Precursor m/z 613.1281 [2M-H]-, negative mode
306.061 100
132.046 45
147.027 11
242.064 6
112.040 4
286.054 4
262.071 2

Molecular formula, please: C15H14FNO3S
State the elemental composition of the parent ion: C30H27F2N2O6S2-
Which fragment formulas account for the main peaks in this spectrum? 306.061 C15H13FNO3S-; 147.027 C9H7S-; 132.046 C5H7FNO2-
Elucidated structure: O=C(Cc1csc2ccccc12)N1CCC(F)(C(=O)O)C1
Instrument: Bruker timsTOF Pro 2
Which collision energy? 20/40/60 eV combined
CCS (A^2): 229.1
